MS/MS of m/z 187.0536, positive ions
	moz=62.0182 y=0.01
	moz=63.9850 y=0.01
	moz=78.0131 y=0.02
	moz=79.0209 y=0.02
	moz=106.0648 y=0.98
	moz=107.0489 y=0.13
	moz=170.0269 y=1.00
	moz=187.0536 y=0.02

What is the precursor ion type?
[M+H]+
State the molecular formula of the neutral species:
C7H10N2O2S
Main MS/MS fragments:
170.0269 C7H8NO2S+; 106.0648 C7H8N+
Likely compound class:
Benzene and substituted derivatives / Benzenesulfonamides
Suggested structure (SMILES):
NCc1ccc(S(N)(=O)=O)cc1
Q: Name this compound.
mafenide
Which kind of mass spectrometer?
Orbitrap ID-X
Which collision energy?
NCE 20%
